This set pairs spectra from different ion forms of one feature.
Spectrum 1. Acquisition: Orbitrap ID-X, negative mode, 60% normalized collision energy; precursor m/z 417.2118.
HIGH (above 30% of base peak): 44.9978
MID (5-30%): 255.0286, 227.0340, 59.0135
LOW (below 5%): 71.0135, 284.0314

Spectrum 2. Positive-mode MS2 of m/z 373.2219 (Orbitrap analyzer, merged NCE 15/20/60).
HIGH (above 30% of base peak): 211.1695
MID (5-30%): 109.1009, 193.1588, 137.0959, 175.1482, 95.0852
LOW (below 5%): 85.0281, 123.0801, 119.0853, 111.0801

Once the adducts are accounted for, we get 372.2136 from 417.2118 as [M+HCOO]-; 372.2146 from 373.2219 as [M+H]+.
1. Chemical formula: C19H32O7
2. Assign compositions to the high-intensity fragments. from the [M+H]+ precursor, 211.1695 C13H23O2+; 193.1588 C13H21O+; 175.1482 C13H19+; 137.0959 C9H13O+; 109.1009 C8H13+
3. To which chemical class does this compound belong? Fatty acyl glycosides
4. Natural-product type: Terpenoids / Apocarotenoids
5. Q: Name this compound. Megastigm-5-en-4-one 9-glucoside
6. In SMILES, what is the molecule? CC1=C(CCC(C)OC2OC(CO)C(O)C(O)C2O)C(C)(C)CCC1=O
7. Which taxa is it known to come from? Lamium album
